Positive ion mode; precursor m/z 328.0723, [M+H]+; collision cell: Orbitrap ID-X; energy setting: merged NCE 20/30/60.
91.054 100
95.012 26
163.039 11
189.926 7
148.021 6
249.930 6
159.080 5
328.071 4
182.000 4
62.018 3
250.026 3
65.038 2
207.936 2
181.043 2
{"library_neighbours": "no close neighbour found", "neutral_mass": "327.0662", "candidate_formulas": "C12H9N9OS (-0.2 ppm), C12H15ClN5O2P (-0.5 ppm), C18H14ClNO3 (-3.7 ppm); 37 CHNOPSFCl formulas within 5 ppm", "formula": "C18H14ClNO3", "fragments": "182.000 C8H5ClNO2+, 95.012 C5H3O2+, 91.054 C7H7+", "groups": "amide, benzene ring, furan, aryl chloride", "smiles": "O=C(Nc1cc(Cl)ccc1OCc1ccccc1)c1ccco1"}
